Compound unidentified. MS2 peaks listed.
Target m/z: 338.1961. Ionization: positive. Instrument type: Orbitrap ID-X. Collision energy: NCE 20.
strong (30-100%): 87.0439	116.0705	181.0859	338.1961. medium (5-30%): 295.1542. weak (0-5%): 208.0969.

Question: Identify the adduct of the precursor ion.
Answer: [M+H]+
Question: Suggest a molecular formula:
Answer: C18H27NO5
Question: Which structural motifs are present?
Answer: methoxy, secondary amine, benzene ring, piperidine
Question: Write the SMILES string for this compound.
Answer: COc1cc(C2NCCC3(OCCO3)C2(C)C)cc(OC)c1OC
